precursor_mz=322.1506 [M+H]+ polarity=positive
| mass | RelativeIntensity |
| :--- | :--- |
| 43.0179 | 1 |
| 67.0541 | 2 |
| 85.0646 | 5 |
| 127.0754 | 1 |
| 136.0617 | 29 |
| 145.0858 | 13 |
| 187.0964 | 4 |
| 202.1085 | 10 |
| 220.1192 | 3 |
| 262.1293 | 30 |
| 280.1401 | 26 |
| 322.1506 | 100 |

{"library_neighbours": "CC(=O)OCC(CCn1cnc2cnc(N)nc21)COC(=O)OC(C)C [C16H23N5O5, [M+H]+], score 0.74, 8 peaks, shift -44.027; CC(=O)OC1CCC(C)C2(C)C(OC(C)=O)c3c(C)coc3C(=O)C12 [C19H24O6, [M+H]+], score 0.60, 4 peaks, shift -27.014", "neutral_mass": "321.1437", "formula": "C14H19N5O4", "fragments": "280.1401 C12H18N5O3+; 262.1293 C12H16N5O2+; 202.1085 C10H12N5+; 187.0964 C9H15O4+; 145.0858 C7H13O3+; 136.0617 C5H6N5+; 85.0646 C5H9O+", "neutral_losses": "C2H2O (ketene) to 280.1401; C2H4O2 (acetic acid) to 262.1293", "class": "Organoheterocyclic compounds > Imidazopyrimidines > Purines and purine derivatives", "name": "famciclovir", "smiles": "CC(=O)OCC(CCn1cnc2cnc(N)nc21)COC(C)=O", "instrument": "Orbitrap ID-X", "collision_energy": "20% (normalized)"}
